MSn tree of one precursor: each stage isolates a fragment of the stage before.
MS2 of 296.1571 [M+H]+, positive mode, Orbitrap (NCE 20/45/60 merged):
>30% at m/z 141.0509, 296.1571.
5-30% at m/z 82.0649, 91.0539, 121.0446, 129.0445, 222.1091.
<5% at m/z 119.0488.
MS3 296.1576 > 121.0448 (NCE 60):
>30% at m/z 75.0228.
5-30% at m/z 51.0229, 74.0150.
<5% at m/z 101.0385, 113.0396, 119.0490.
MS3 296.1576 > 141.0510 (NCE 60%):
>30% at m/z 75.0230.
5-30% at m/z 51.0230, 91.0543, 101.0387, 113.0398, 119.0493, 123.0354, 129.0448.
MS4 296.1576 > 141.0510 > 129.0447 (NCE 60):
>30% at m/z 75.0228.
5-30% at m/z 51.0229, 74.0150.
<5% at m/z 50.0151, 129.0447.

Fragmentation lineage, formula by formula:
C15H20F2N3O+ -(C7H14FN3O)-> C8H6F+
C15H20F2N3O+ -(C7H13N3O)-> C8H7F2+
- Best-fit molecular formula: C15H19F2N3O
- Connectivity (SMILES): CN1C(=O)NC2CN(CCc3ccc(F)c(F)c3)CCC21
